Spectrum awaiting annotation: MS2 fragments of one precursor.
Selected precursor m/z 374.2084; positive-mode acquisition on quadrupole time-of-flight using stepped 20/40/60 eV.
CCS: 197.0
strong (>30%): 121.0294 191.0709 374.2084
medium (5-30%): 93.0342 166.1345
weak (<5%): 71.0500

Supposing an [M+H]+ ion, M works out to 374.2084 - 1.0073 = 373.2011 Da.
Within 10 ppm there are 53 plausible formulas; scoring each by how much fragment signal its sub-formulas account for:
C17H28FN3O5 -0.5 ppm, 100%
C13H27N9O2S +0.8 ppm, 100%
C20H27N3O4 +2.6 ppm, 100%
C10H25F2N9O4 +3.7 ppm, 100%
C15H28ClN7O2 +4.9 ppm, 100%
Fragment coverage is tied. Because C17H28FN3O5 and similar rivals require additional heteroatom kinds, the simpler C20H27N3O4 is chosen (+2.6 ppm; RDBE 9).
Identify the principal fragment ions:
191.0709 C11H11O3+, loss of C9H17N3O
166.1345 C9H16N3+, loss of C11H12O4
121.0294 C7H5O2+, loss of C13H23N3O2
93.0342 C6H5O+, loss of C14H23N3O3
Substructure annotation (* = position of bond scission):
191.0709 *C(=O)c1ccc(OC2CCOC2)cc1
121.0294 *Oc1ccc(C(*)=O)cc1
93.0342 *Oc1ccc(*)cc1
The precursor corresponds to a C20H27N3O4 species with structure O=C(c1ccc(OC2CCOC2)cc1)N1CCC(N2CCCNC2=O)CC1.
Isomers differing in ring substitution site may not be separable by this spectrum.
